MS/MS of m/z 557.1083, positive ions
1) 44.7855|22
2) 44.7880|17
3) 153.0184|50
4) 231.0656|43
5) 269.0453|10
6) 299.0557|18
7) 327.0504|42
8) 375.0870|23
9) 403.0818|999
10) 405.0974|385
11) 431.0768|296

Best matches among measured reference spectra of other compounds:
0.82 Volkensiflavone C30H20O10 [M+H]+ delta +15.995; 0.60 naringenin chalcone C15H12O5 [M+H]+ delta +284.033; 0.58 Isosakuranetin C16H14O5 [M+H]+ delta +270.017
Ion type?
[M+H]+
Predicted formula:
C30H20O11
Precursor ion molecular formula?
C30H21O11+
Major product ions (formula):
431.0768 C24H15O8+; 405.0974 C23H17O7+; 403.0818 C23H15O7+; 231.0656 C13H11O4+; 153.0184 C7H5O4+
Proposed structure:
O=C1c2c(O)cc(O)cc2OC(c2ccc(O)c(O)c2)C1c1c(O)cc(O)c2c(=O)cc(-c3ccc(O)cc3)oc12
What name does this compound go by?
3'-Hydroxy-Volkensiflavon
Where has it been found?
Garcinia nervosa
Instrument:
Orbitrap ID-X
Collision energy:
NCE 45
